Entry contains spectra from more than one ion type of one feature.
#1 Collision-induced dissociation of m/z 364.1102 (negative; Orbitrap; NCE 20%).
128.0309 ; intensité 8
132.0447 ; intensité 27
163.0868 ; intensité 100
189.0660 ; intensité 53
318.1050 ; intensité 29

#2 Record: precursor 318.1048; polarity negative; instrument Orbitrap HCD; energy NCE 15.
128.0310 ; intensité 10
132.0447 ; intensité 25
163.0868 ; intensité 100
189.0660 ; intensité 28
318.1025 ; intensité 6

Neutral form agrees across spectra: 319.1120 from 364.1102 as [M+HCOO]-, 319.1121 from 318.1048 as [M-H]-.
Question: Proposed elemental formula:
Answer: C16H15F2N3O2
Question: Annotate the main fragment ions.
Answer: from the [M-H]- precursor, 189.0660 C10H9N2O2-; 163.0868 C9H11N2O-; 132.0447 C8H6NO-; 128.0310 C6H4F2N-
Question: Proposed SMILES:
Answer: CNC(=O)Cc1ccc(NC(=O)Nc2c(F)cccc2F)cc1
